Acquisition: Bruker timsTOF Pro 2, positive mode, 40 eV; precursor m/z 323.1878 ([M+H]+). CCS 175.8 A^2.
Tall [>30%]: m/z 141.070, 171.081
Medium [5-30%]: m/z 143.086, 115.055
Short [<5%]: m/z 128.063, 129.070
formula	C19H22N4O
smiles	COc1ccc2ccccc2c1CN1CCCC(c2nnc[nH]2)C1
